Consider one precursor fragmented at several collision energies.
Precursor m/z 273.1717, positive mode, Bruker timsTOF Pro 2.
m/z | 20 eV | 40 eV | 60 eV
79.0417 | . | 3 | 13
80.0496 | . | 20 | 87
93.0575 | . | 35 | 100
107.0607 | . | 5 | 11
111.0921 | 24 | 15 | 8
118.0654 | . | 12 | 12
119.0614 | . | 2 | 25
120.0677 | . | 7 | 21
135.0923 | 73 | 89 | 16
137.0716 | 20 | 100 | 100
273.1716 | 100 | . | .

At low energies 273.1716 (C15H21N4O+) dominates the spectrum; 137.0716 (C7H9N2O+) does so at high energies.
Adduct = [M+H]+
Fragments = 137.0716 C7H9N2O+, 135.0923 C8H11N2+, 120.0677 C7H8N2+, 119.0614 C7H7N2+, 118.0654 C8H8N+, 111.0921 C6H11N2+, 107.0607 C6H7N2+, 93.0575 C6H7N+
Formula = C15H20N4O
Smiles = CCN(Cc1ccncc1)C(=O)c1c(C)nn(C)c1C
